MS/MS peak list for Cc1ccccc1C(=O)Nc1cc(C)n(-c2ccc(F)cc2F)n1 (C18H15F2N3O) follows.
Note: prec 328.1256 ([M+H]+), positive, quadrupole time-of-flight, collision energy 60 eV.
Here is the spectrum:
**Strong [> 30 %]** 91.055
**Medium [5–30 %]** 119.049 / 125.020 / 151.023 / 152.031 / 154.045 / 178.034
**Weak [≤ 5 %]** 65.039 / 126.030 / 146.040 / 153.039 / 166.047
